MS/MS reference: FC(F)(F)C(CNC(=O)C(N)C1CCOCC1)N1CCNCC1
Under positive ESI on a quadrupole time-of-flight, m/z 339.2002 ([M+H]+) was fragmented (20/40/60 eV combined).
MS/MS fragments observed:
67.0551 2 C5H7+
79.0554 2
97.0654 21 C6H9O+
114.0919 15 C6H12NO+
124.0372 3 C4H5F3N+
152.0687 4 C6H9F3N+
181.0955 32 C7H12F3N2+
198.1220 12 C7H15F3N3+
339.2009 100 C14H26F3N4O2+
CCS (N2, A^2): 169.9
